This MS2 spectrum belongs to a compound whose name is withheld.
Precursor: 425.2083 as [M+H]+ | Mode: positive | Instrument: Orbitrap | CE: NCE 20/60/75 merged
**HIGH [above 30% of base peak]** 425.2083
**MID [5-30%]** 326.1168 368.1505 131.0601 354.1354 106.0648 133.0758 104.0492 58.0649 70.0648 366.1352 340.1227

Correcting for [M+H]+, the parent compound comes out at 425.2083 - 1.0073 = 424.2010 Da.
Accurate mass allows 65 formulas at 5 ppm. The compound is C25H24N6O (-0.3 ppm, 17 rings plus double bonds).
Fragment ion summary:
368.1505 C22H18N5O+, loss of C3H7N
354.1354 C21H16N5O+, loss of C4H9N
326.1168 C20H14N4O+, loss of C5H11N2
70.0648 C4H8N+, loss of C21H17N5O
58.0649 C3H8N+, loss of C22H17N5O
Matched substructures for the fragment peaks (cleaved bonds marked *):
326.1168 *c1ccc2nc(-c3ccc4nc(-c5ccc(O)cc5)[nH]c4c3)[nH]c2c1
Solution: Pibenzimol (C25H24N6O), SMILES CN1CCN(c2ccc3nc(-c4ccc5nc(-c6ccc(O)cc6)[nH]c5c4)[nH]c3c2)CC1.
